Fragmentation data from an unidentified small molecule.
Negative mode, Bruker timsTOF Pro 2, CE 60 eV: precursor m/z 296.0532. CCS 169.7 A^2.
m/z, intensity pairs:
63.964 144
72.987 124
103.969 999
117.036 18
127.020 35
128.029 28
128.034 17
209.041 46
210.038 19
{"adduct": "[M-H]-", "formula": "C12H15N3O2S2", "smiles": "CCc1nnc(NS(=O)(=O)CCc2ccccc2)s1"}
